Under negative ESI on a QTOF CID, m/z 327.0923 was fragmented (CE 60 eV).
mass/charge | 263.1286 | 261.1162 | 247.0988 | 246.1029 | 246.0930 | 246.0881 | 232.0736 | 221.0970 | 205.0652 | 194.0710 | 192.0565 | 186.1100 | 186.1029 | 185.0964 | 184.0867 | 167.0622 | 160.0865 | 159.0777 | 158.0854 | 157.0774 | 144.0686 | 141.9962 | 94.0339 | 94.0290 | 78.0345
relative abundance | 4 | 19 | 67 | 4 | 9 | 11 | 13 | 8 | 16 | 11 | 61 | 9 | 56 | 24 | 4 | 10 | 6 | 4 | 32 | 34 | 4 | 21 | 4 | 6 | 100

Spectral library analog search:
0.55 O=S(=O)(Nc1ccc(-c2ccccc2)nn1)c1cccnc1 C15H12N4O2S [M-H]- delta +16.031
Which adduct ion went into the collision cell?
[M-H]-
Best-fit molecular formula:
C16H16N4O2S
Propose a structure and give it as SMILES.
Cc1nc(-c2cccc(NS(=O)(=O)c3cccnc3)c2)[nH]c1C
